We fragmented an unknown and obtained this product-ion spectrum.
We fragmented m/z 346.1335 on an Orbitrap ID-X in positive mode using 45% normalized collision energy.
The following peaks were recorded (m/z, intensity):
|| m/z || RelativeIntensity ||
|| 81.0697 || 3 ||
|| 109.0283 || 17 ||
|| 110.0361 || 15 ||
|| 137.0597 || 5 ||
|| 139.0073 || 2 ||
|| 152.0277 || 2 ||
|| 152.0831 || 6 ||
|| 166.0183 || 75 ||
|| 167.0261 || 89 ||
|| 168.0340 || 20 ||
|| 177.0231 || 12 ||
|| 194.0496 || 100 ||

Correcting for [M+H]+, the parent compound comes out at 346.1335 - 1.0073 = 345.1262 Da.
Mass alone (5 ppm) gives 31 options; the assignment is C16H19N5O2S, error +0.8 ppm, RDBE 10.
My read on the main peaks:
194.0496 C7H8N5S+, loss of C9H12O2
168.0340 C5H6N5S+, loss of C11H14O2
167.0261 C5H5N5S+, loss of C11H15O2
166.0183 C5H4N5S+, loss of C11H16O2
109.0283 C6H5O2+, loss of C10H15N5S
Candidate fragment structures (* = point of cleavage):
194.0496 *CCSc1nc2ncnc(N)c2[nH]1
168.0340 *Sc1nc2ncnc(N)c2[nH]1
167.0261 *Sc1nc2ncnc(N)c2[nH]1
166.0183 *Sc1nc2ncnc(N)c2[nH]1
Compound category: Organoheterocyclic compounds > Imidazopyrimidines > Purines and purine derivatives
Confirmed: CCCOc1ccc(OCCSc2nc3ncnc(N)c3[nH]2)cc1 (C16H19N5O2S).
Be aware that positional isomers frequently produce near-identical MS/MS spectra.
